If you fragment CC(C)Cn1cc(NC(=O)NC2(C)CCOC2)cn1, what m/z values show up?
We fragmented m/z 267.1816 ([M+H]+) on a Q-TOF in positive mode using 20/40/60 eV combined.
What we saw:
82.0404  4 (C3H4N3+)
84.0560  4 (C3H6N3+)
85.0652  8 (C5H9O+)
102.0918  10 (C5H12NO+)
110.0352  70 (C4H4N3O+)
127.0618  6 (C4H7N4O+)
140.1184  5 (C7H14N3+)
166.0979  91 (C8H12N3O+)
183.1244  10 (C8H15N4O+)
211.1194  6 (C9H15N4O2+)
267.1820  100 (C13H23N4O2+)
Ion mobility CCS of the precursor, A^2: 167.9
